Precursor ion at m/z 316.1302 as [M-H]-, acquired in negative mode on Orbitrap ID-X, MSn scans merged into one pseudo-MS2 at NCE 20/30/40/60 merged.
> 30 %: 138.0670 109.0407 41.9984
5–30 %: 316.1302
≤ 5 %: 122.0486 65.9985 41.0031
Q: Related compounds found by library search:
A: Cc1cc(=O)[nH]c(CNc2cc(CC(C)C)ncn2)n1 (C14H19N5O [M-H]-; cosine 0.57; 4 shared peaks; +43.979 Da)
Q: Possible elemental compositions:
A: C16H19N3O4 (-0.3 ppm), C8H21ClFN7O3 (-1.2 ppm), C10H25Cl2N5O2 (-3.3 ppm), C12H26F2NO2PS (-4.8 ppm); 19 CHNOPSFCl formulas within 5 ppm
Q: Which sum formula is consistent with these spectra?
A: C16H19N3O4
Q: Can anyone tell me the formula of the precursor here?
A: C16H18N3O4-
Q: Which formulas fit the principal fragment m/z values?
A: 138.0670 C6H8N3O-; 109.0407 C5H5N2O-; 41.9984 CNO-
Q: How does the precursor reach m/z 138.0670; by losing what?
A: C10H10O3
Q: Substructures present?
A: amide; methoxy; benzene ring; pyrimidine
Q: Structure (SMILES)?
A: COc1ccc(CC(=O)NCc2nc(=O)cc(C)[nH]2)cc1OC
